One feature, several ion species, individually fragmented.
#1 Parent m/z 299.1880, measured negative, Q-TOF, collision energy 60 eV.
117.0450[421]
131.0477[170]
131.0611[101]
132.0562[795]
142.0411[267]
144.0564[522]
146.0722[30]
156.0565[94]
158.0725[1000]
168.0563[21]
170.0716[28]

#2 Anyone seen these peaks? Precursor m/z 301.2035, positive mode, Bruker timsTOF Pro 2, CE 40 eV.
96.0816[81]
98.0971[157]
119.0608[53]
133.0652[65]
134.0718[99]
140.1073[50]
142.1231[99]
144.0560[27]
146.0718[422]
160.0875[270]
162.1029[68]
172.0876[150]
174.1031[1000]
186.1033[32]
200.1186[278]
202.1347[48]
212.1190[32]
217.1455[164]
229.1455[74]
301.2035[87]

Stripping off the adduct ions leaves 300.1953 from 299.1880 as [M-H]-; 300.1962 from 301.2035 as [M+H]+.
{"formula": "C17H24N4O", "fragments": "from the [M-H]- precursor, 158.0725 C9H8N3-, 144.0564 C8H6N3-, 142.0411 C8H4N3-, 132.0562 C7H6N3-, 117.0450 C7H5N2-", "smiles": "c1ccc2[nH]c(N3CCCN(C4CCOCC4)CC3)nc2c1"}
